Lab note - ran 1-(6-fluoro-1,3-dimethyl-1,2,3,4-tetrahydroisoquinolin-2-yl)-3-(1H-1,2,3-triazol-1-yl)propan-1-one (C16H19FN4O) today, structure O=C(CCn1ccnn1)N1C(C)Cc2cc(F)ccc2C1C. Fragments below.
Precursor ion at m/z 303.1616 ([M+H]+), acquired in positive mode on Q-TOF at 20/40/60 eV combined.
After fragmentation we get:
72.045 ... 0.02 = C3H6NO+, 109.045 ... 0.15 = C7H6F+, 115.055 ... 0.05 = C9H7+, 123.061 ... 0.08 = C8H8F+, 133.045 ... 0.04 = C9H6F+, 134.052 ... 0.03 = C9H7F+, 135.061 ... 0.21 = C9H8F+, 146.053 ... 0.02 = C10H7F+, 147.061 ... 0.03 = C10H8F+, 148.069 ... 0.06 = C10H9F+, 161.077 ... 0.03 = C11H10F+, 163.092 ... 0.32 = C11H12F+, 190.103 ... 0.03 = C12H13FN+, 234.130 ... 1.00 = C14H17FNO+, 303.163 ... 0.05 = C16H20FN4O+
